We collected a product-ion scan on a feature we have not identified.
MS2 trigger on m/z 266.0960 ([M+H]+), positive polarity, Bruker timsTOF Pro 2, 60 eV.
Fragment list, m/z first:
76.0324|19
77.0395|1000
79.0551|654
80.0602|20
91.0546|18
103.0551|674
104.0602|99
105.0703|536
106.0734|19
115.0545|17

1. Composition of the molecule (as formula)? C12H15N3O2S
2. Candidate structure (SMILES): O(C)c1ccc(C)cc1Cn1cnnc1S(C)=O
3. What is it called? 3-methanesulfinyl-4-[(2-methoxy-5-methylphenyl)methyl]-4H-1,2,4-triazole
